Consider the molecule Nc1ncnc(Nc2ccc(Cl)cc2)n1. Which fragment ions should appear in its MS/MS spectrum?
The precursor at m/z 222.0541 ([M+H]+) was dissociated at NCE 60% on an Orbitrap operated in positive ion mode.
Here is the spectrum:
> 43.029 [107]
> 45.045 [485]
> 70.040 [71]
> 111.000 [25]
> 118.052 [76]
> 126.010 [129]
> 129.010 [145]
> 139.006 [152]
> 151.006 [96]
> 153.021 [999]
> 178.017 [376]
> 180.033 [131]
